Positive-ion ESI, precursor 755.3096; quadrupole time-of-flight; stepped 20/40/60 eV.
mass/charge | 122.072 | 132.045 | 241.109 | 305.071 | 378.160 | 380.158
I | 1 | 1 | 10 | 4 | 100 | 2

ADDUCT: [2M+H]+
FORMULA: C17H23N5O3S
PRECURSOR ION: C34H47N10O6S2+
SMILES: CCN(CC)C(=O)c1ccc(S(=O)(=O)NCc2nncn2C2CC2)cc1
